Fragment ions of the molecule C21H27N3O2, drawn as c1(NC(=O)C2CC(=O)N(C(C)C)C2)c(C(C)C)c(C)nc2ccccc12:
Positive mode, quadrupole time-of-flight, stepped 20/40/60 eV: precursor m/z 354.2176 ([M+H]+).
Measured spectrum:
84.045, 0.06 = C4H6NO+
158.085, 0.05 = C10H10N2+
159.092, 0.04 = C10H11N2+
172.077, 0.04
185.108, 0.19 = C12H13N2+
186.092, 0.08
186.116, 0.10 = C12H14N2+
197.108, 0.07 = C13H13N2+
201.139, 0.47 = C13H17N2+
202.123, 0.34
209.108, 0.05 = C14H13N2+
213.103, 0.03 = C13H13N2O+
223.123, 0.02 = C15H15N2+
237.139, 0.04 = C16H17N2+
255.149, 0.21 = C16H19N2O+
283.144, 0.22 = C17H19N2O2+
295.143, 0.03 = C18H19N2O2+
354.218, 1.00 = C21H28N3O2+
